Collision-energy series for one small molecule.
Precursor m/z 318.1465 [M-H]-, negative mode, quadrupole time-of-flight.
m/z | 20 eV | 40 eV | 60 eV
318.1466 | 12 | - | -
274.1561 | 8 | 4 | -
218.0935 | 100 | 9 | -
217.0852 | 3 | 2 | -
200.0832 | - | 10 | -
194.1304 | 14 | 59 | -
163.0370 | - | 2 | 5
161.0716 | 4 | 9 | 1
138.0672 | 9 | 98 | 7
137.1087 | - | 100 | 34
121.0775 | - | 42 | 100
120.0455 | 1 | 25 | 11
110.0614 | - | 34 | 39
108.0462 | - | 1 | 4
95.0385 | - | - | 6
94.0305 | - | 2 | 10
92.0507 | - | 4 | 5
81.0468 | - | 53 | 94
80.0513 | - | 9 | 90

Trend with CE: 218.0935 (C11H12N3O2-) dominant early, 121.0775 (C7H9N2-) dominant late.
{"fragments": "218.0935 C11H12N3O2-, 200.0832 C11H10N3O-, 194.1304 C10H16N3O-, 138.0672 C6H8N3O-, 137.1087 C8H13N2-, 121.0775 C7H9N2-, 120.0455 C7H6NO-, 110.0614 C6H8NO-", "formula": "C16H21N3O4", "smiles": "Cc1cc(C(=O)N(C)Cc2ccc(C(=O)O)o2)nn1C(C)(C)C"}
